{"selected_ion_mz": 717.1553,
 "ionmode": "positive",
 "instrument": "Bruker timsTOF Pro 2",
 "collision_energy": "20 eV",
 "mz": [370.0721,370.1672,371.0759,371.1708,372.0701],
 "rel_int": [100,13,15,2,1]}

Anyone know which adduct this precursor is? [2M+Na]+
Formula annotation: C17H17NO5S
Formula, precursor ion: C34H34N2NaO10S2+
